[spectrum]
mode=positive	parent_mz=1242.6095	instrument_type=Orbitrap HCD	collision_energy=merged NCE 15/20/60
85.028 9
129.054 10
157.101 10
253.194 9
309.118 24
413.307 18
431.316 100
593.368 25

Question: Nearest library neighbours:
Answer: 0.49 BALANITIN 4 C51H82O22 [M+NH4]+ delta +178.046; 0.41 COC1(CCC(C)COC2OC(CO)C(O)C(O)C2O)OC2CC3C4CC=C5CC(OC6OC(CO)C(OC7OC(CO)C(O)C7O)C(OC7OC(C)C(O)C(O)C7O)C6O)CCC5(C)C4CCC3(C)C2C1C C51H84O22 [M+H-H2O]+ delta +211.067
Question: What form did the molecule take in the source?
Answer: [M+NH4]+
Question: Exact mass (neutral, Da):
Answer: 1224.5775
Question: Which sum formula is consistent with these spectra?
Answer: C57H92O28
Question: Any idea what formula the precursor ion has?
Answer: C57H96NO28+
Question: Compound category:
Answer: Steroids and steroid derivatives / Steroidal glycosides
Question: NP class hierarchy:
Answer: Terpenoids; Steroids; Furostane steroids
Question: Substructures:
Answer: alcohol; glycoside; steroid-type tetracycle
Question: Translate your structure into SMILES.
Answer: CC1OC(OC2C(CO)OC(OC3CCC4(C)C(=CCC5C4CCC4(C)C5CC5OC6(CCC(C)(COC7OC(CO)C(O)C(O)C7O)O6)C(C)C54)C3)C(OC3OC(CO)C(O)C(OC4OC(CO)C(O)C(O)C4O)C3O)C2O)C(O)C(O)C1O
Question: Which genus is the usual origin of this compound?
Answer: Avena
